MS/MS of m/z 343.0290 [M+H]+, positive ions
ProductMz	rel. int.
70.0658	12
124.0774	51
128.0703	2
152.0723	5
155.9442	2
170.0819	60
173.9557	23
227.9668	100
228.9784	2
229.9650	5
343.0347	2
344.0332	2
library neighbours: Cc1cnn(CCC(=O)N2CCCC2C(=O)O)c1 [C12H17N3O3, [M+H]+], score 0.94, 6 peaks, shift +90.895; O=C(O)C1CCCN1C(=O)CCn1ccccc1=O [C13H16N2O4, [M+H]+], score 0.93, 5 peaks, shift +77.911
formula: C13H15BrN2O4
fragments: 227.9668 C8H7BrNO2+, 173.9557 C5H5BrNO+, 170.0819 C8H12NO3+, 152.0723 C8H10NO2+, 124.0774 C7H10NO+, 70.0658 C4H8N+
groups: carboxylic acid, amide, pyridine, pyrrolidine, aryl bromide
smiles: O=C(O)C1CCCN1C(=O)CCn1cc(Br)ccc1=O
instrument: Bruker timsTOF Pro 2
collision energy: 20/40/60 eV combined
ccs: 166.2
